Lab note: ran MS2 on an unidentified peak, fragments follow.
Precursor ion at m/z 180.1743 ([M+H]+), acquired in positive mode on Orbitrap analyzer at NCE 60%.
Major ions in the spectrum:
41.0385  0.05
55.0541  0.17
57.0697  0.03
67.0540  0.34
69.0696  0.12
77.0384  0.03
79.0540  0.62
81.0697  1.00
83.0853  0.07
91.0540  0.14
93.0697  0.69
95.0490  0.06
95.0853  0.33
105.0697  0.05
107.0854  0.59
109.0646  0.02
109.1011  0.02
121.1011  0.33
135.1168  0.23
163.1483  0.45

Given [M+H]+, one obtains M = 180.1743 - 1.0073 = 179.1670 Da.
Of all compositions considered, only C12H21N agrees within 5 ppm (error -2.1 ppm, RDBE 3).
Fragment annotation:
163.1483 C12H19+, loss of ammonia (H3N)
121.1011 C9H13+, loss of C3H9N
107.0854 C8H11+, loss of C4H11N
93.0697 C7H9+, loss of C5H13N
81.0697 C6H9+, loss of C6H13N
79.0540 C6H7+, loss of C6H15N
67.0540 C5H7+, loss of C7H15N
Explained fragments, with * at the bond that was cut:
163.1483 *C(C)C12CC3CC(CC(C3)C1)C2
Annotated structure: rimantadine (C12H21N), CC(N)C12CC3CC(CC(C3)C1)C2
Class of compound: Amines
